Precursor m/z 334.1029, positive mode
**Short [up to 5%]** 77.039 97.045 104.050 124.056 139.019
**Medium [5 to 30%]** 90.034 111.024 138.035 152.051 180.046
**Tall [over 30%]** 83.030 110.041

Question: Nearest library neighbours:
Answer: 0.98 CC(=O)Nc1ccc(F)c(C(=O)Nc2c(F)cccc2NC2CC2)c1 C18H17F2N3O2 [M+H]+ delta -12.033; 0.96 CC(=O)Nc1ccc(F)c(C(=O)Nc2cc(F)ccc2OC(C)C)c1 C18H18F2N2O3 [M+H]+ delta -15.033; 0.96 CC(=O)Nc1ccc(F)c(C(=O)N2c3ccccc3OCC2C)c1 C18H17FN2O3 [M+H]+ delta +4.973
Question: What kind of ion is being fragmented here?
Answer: [M+H]+
Question: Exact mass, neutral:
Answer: 333.0947
Question: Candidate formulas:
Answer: C16H16FN3O2S (+2.7 ppm), C16H19N3OS2 (-4.0 ppm), C8H21ClFN7S2 (-4.9 ppm); 73 CHNOPSFCl formulas within 10 ppm
Question: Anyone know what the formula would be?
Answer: C16H16FN3O2S
Question: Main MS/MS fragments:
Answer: 180.046 C9H7FNO2+; 152.051 C8H7FNO+; 138.035 C7H5FNO+; 110.041 C6H5FN+; 90.034 C6H4N+
Question: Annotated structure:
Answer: CC(=O)Nc1ccc(F)c(C(=O)N(c2nc(C)cs2)C2CC2)c1
Question: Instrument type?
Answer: Bruker timsTOF Pro 2
Question: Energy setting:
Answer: 60 eV
